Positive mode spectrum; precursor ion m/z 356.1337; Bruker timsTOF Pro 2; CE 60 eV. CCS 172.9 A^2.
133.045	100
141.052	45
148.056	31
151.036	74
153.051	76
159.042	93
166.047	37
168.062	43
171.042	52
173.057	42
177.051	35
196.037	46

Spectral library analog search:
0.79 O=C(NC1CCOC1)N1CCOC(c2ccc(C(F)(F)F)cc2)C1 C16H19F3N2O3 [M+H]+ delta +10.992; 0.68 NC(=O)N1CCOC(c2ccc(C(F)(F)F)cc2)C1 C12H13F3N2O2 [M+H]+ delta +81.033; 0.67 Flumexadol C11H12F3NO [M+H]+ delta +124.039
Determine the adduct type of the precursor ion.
[M+H]+
Determine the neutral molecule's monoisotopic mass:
355.1256
Which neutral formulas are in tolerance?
C14H23F2NO5S (-0.2 ppm), C15H16F3N5O2 (+2.3 ppm), C15H24F3NOS2 (+3.6 ppm), C14H22N5O2PS (+9.1 ppm); 74 CHNOPSFCl formulas within 10 ppm
What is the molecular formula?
C15H16F3N5O2
Structural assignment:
c1ccc(C2CN(C(=O)Cn3cnnn3)C(C)CO2)cc1C(F)(F)F
